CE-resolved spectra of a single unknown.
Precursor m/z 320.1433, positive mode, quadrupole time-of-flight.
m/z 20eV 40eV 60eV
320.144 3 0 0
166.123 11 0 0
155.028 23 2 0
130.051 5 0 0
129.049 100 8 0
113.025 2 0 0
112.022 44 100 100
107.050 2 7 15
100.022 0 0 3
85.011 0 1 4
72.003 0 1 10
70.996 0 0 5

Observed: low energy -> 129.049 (C5H9N2S+) base peak; high energy -> 112.022 (C5H6NS+) base peak.
Adduct: [M+H]+
Fragments: 166.123 C10H16NO+; 155.028 C6H7N2OS+; 129.049 C5H9N2S+; 112.022 C5H6NS+; 107.050 C7H7O+
Formula: C16H21N3O2S
Smiles: Cc1csc(CNC(=O)NC(C)CCc2ccc(O)cc2)n1
Name: 1-[4-(4-hydroxyphenyl)butan-2-yl]-3-[(4-methyl-1,3-thiazol-2-yl)methyl]urea
